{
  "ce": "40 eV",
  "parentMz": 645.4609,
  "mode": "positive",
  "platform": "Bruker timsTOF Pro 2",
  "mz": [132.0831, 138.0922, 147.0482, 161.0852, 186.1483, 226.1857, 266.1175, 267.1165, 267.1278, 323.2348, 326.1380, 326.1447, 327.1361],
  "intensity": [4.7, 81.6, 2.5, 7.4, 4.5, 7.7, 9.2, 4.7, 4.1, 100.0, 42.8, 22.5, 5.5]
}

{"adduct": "[2M+H]+", "formula": "C18H30N2O3", "rdbe": "5", "smiles": "Cc1noc(C)c1C(C)(C)NC(=O)C(O)C1CCCCCCC1", "name": "2-cyclooctyl-N-[2-(3,5-dimethyl-1,2-oxazol-4-yl)propan-2-yl]-2-hydroxyacetamide"}
